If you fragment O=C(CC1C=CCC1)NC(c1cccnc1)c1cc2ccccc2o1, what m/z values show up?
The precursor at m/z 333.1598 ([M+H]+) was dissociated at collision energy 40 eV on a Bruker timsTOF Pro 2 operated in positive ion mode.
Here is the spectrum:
MZ | 107.061 | 146.061 | 180.081 | 206.060 | 207.069 | 208.076 | 223.088 | 225.103 | 249.103 | 333.161
I | 3 | 4 | 56 | 3 | 3 | 100 | 12 | 38 | 2 | 4
ann | C6H7N2+ | C9H8NO+ | C13H10N+ | C14H8NO+ | C14H9NO+ | C14H10NO+ | C14H11N2O+ | C14H13N2O+ | C16H13N2O+ | C21H21N2O2+
CCS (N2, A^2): 188.7
